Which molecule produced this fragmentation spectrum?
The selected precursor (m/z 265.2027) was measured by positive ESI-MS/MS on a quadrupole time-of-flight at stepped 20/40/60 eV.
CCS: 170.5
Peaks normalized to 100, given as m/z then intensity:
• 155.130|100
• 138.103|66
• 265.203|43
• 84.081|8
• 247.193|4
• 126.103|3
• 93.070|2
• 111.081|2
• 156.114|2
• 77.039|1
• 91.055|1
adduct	[M+H]+
precursor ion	C14H25N4O+
fragments	247.193 C14H23N4+; 155.130 C7H15N4+; 138.103 C7H12N3+; 84.081 C5H10N+
formula	C14H24N4O
smiles	CC(C)(C)c1nc(CNC(=O)CCC2CCC2)n[nH]1
